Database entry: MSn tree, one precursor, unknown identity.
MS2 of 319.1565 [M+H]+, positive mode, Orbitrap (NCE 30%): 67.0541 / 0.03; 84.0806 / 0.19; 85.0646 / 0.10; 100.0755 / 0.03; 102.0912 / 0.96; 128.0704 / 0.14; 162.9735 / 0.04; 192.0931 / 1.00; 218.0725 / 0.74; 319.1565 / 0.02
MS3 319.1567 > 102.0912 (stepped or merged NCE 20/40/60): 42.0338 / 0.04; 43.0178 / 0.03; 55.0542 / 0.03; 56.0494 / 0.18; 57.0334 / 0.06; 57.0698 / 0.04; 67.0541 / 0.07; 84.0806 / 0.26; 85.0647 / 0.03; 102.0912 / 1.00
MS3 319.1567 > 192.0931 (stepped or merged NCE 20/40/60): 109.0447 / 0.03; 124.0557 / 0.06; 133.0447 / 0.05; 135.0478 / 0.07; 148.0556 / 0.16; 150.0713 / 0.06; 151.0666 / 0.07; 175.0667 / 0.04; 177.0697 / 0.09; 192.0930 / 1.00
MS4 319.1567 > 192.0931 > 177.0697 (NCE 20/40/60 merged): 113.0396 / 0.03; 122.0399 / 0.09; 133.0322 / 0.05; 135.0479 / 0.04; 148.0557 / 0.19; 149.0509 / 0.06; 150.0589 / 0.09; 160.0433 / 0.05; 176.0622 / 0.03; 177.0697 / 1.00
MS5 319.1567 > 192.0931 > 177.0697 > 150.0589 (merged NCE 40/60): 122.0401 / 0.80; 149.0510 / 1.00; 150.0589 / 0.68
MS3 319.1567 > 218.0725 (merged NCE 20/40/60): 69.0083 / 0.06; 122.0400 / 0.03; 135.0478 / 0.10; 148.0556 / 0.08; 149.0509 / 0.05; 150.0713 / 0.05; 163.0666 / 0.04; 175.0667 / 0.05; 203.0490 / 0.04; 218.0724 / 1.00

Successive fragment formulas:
C16H20FN4O2+ -(C11H8FN3O)-> C5H12NO+
C16H20FN4O2+ -(C6H9NO2)-> C10H11FN3+ -(CH3)-> C9H8FN3+ -(CHN)-> C8H7FN2+
C16H20FN4O2+ -(C5H11NO)-> C11H9FN3O+
{"formula": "C16H19FN4O2", "smiles": "Cn1nc(NC(=O)N2CCCC2CO)cc1-c1ccc(F)cc1"}
